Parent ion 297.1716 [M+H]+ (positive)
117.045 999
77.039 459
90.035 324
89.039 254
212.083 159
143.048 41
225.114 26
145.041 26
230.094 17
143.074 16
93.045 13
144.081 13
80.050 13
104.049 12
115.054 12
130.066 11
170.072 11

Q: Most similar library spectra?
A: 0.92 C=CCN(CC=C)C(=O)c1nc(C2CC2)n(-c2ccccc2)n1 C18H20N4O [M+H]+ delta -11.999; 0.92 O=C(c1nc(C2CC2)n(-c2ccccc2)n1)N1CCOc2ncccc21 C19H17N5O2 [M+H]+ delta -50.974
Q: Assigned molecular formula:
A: C17H20N4O
Q: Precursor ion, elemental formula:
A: C17H21N4O+
Q: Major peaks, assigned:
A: 212.083 C12H10N3O+; 77.039 C6H5+
Q: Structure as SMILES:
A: CN(CC1CC1)C(=O)c1nc(C2CC2)n(-c2ccccc2)n1
Q: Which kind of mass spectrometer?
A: Bruker timsTOF Pro 2
Q: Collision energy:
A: 60 eV
Q: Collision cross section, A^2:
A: 173.8
